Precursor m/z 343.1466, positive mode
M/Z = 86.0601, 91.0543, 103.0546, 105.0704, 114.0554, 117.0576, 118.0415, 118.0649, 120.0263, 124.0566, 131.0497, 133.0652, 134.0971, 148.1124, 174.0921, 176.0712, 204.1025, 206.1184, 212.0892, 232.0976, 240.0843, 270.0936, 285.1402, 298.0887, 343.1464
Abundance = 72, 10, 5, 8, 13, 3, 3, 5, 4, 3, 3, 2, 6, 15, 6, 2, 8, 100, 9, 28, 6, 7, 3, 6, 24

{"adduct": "[M+H]+", "neutral_mass": "342.1391", "formula": "C16H20F2N2O4", "smiles": "CCN1C(=O)COC(C(=O)NCC(F)(F)CO)C1c1ccccc1", "instrument": "Bruker timsTOF Pro 2", "collision_energy": "20/40/60 eV combined", "ccs": "175.2"}
